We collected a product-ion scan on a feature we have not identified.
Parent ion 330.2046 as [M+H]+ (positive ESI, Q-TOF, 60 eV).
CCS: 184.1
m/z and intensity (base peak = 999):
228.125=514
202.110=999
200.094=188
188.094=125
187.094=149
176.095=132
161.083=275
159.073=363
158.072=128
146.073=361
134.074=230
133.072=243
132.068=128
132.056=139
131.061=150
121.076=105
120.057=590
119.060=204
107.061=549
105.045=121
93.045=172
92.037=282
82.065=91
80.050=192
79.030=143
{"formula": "C16H23N7O", "smiles": "CCNC(=O)CN1CCN(c2ccc(-n3ccc(C)n3)nn2)CC1"}
